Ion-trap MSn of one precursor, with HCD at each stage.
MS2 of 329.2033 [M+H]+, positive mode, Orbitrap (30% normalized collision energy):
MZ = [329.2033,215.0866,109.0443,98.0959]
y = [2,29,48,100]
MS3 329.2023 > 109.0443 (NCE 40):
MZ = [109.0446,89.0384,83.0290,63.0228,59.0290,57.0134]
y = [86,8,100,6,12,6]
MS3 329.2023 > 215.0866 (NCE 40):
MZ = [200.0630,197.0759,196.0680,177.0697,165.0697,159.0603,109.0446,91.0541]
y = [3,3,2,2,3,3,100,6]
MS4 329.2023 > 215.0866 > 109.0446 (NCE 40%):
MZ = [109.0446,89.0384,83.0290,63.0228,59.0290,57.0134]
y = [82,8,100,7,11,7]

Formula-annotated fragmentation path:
C20H26FN2O+ -(C13H20N2O)-> C7H6F+
C20H26FN2O+ -(C6H14N2)-> C14H12FO+ -(C7H6O)-> C7H6F+
1. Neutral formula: C20H25FN2O
2. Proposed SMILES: Fc1ccccc1COc1ccccc1CNCC1CCNCC1
